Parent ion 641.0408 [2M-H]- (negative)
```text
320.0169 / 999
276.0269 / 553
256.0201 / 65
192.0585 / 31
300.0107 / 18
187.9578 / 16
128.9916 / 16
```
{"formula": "C12H13ClFNO4S", "fragments": "320.0169 C12H12ClFNO4S-; 276.0269 C11H12ClFNO2S-", "smiles": "CC1CN(S(=O)(=O)c2c(F)cccc2Cl)CC1C(=O)O", "instrument": "Bruker timsTOF Pro 2", "collision_energy": "stepped 20/40/60 eV", "ccs": "220.7"}
